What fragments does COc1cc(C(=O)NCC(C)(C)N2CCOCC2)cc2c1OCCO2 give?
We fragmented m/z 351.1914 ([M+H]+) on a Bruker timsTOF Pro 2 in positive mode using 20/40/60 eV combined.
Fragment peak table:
#Peak m/z,rel_int
107.013,56
109.029,24
137.024,80
165.055,152
193.051,1000
264.124,451
351.192,460
CCS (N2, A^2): 187.7
